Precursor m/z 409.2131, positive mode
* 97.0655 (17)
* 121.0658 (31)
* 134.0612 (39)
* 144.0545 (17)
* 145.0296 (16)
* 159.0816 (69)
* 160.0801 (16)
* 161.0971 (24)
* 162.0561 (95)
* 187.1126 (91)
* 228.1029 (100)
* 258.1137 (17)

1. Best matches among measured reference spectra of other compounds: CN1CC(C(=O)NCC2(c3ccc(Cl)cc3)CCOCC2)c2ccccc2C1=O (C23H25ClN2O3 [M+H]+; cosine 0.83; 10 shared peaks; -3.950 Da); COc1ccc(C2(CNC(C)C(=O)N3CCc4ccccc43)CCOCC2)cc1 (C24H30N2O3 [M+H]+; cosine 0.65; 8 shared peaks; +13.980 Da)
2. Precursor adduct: [M+H]+
3. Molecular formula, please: C24H28N2O4
4. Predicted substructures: amide, lactam, methoxy, benzene ring
5. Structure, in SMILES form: COc1ccc(C2(CNC(=O)C3CN(C)C(=O)c4ccccc43)CCOCC2)cc1
6. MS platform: Bruker timsTOF Pro 2
7. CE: 40 eV
8. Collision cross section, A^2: 188.2
